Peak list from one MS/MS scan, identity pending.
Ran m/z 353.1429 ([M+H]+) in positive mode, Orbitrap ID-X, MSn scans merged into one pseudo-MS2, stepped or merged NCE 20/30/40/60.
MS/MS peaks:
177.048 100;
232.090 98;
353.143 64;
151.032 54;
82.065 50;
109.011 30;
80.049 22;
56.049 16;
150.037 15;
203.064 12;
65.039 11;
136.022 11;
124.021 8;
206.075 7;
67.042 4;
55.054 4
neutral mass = 352.1358
precursor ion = C19H21N4OS+
fragments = 232.090 C12H14N3S+, 203.064 C11H11N2S+, 177.048 C9H9N2S+, 151.032 C7H7N2S+, 82.065 C5H8N+, 80.049 C5H6N+, 65.039 C5H5+, 56.049 C3H6N+
formula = C19H20N4OS
rdbe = 12
groups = amide, tertiary amine, benzene ring, piperazine, thiazole
smiles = O=C(CN1CCN(c2nc3ccccc3s2)CC1)Nc1ccccc1
